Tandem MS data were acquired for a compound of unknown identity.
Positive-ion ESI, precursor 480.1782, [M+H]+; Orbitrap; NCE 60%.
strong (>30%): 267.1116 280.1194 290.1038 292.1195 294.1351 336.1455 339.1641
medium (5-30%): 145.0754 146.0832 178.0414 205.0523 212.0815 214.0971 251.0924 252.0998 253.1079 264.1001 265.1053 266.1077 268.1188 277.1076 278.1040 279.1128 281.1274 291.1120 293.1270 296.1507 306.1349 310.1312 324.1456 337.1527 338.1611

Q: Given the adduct [M+H]+, what is the neutral mass? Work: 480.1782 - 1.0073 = 479.1709 Da.
Formula: C25H26ClN5O3, -3.1 ppm, RDBE 15 (one of 131 candidates at 5 ppm).
Key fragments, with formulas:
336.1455 C18H18N5O2+, loss of C7H9ClO
296.1507 C16H18N5O+, loss of C9H9ClO2
294.1351 C16H16N5O+, loss of C9H11ClO2
280.1194 C15H14N5O+, loss of C10H13ClO2
253.1079 C14H13N4O+, loss of C11H14ClNO2
Bond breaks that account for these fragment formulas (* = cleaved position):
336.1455 *CNc1cc[nH]c(=O)c1-c1nc2c(C)cc(N3CCOCC3)cc2[nH]1
253.1079 *CNc1cc[nH]c(=O)c1-c1nc2c(C)cc(*)cc2[nH]1
Our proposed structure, Cc1cc(N2CCOCC2)cc2[nH]c(-c3c(NCC(O)c4cccc(Cl)c4)cc[nH]c3=O)nc12, matches the formula C25H26ClN5O3.
